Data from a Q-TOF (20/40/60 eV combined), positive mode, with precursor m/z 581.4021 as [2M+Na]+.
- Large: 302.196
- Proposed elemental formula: C14H25N5O
- Molecular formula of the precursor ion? C28H50N10NaO2+
- What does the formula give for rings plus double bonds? 5
